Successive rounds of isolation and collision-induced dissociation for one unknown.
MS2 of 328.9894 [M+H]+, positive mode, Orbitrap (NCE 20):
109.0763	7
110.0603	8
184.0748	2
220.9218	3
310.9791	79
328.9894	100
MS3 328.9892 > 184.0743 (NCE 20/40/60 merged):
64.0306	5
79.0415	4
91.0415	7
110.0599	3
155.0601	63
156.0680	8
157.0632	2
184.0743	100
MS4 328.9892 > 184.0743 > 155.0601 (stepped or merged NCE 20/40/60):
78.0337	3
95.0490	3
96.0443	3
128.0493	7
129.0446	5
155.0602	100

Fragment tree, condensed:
C10H10IN4O+ -(H2IO)-> C10H8N4+ -(HN2)-> C10H7N2+
Formula: C10H9IN4O
Annotated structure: O=C(NCc1ccccn1)c1[nH]ncc1I
